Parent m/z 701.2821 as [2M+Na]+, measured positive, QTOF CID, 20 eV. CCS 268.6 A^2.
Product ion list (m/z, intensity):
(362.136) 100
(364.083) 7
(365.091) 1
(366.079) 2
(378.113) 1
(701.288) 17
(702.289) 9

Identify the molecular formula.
C20H21NO4
Which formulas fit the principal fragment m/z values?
362.136 C20H21NNaO4+
